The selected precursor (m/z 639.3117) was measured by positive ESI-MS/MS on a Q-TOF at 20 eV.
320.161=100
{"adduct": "[2M+H]+", "neutral_mass": "319.1532", "formula": "C16H21N3O4", "precursor_ion": "C32H43N6O8+", "rdbe": "8"}
